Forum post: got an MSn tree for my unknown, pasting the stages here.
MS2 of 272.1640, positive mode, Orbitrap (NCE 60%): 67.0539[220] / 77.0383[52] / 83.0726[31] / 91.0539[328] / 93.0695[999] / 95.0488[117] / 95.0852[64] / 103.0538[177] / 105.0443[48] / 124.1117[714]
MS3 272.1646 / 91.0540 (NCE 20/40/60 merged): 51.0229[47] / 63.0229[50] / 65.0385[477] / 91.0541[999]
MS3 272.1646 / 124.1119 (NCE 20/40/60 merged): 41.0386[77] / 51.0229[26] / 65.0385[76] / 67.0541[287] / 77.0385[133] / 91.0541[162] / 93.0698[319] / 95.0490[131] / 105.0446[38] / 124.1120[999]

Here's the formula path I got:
C17H22NO2+, minus C10H15NO2 gives C7H7+
C17H22NO2+, minus C9H8O2 gives C8H14N+
1. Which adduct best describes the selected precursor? [M+H]+
2. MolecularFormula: C17H21NO2
3. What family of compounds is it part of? Tropane alkaloids
4. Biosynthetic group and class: Alkaloids > Ornithine alkaloids > Tropane alkaloids
5. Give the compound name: Atropamine (Apoatropin)
6. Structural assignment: C12CCC(CC(OC(=O)C(=C)c3ccccc3)C1)N2C
7. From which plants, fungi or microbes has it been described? Physochlaina alaica, Duboisia myoporoides, Datura stramonium, among others
